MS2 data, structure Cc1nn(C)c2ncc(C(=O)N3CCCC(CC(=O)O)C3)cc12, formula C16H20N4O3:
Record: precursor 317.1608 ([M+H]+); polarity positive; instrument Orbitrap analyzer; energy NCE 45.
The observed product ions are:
+++, above 30% of base peak: 176.0817; 174.0660 | ++, 5-30%: 164.0816; 148.0866; 142.0860 | +, below 5%: 126.0910; 124.0753
